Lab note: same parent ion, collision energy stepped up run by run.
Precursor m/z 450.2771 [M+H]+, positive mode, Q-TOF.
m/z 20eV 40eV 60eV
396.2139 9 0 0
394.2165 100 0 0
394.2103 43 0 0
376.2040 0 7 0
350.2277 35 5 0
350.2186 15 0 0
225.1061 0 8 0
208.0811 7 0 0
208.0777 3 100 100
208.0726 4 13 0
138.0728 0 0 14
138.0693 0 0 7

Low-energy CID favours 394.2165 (C20H29FN3O4+), whereas high-energy CID favours 208.0777 (C11H11FNO2+).
FRAGMENTS: 394.2165 C20H29FN3O4+; 208.0777 C11H11FNO2+; 138.0728 C8H9FN+
FORMULA: C24H36FN3O4
SMILES: C1CC(CNC(=O)c2ccc(N3CCOCC3)c(F)c2)CCC1CNC(=O)OC(C)(C)C
